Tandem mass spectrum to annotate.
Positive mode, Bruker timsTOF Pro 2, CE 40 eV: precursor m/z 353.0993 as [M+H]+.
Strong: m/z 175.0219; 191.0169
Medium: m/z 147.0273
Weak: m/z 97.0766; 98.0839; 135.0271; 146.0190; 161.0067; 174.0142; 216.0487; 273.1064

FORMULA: C16H20N2O3S2
SMILES: CC1CNCCN1C(=O)c1sc2ccccc2c1CS(C)(=O)=O
